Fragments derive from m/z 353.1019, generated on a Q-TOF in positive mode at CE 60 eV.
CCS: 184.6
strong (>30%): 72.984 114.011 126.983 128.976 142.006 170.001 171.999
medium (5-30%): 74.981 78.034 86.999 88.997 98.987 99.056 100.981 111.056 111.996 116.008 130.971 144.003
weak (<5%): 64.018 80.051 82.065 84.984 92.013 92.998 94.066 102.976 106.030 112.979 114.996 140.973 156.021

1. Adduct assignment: [M+H]+
2. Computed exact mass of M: 352.0938
3. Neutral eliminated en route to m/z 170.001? C8H13N3O2
4. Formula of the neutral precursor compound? C15H17ClN4O4
5. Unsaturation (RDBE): 9
6. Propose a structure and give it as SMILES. COc1ncc(C(=O)NC2COCC2Oc2cnn(C)c2)cc1Cl
7. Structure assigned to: 5-chloro-6-methoxy-N-[(3S,4S)-4-[(1-methyl-1H-pyrazol-4-yl)oxy]oxolan-3-yl]pyridine-3-carboxamide
